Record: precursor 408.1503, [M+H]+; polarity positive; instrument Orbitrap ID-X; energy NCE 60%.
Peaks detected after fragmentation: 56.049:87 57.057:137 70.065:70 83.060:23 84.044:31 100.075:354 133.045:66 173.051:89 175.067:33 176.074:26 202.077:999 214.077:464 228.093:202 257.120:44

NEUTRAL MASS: 407.1427
FRAGMENTS: 257.120 C14H14FN4+; 228.093 C13H11FN3+; 214.077 C12H9FN3+; 202.077 C11H9FN3+; 173.051 C10H6FN2+; 70.065 C4H8N+; 57.057 C3H7N+; 56.049 C3H6N+
FORMULA: C18H22FN5O3S
RDBE: 10
GROUPS: aniline nitrogen; sulfonamide; benzene ring; morpholine; aryl fluoride
SMILES: CN(C1CN(c2ccc(-c3ccc(F)cc3)nn2)C1)S(=O)(=O)N1CCOCC1
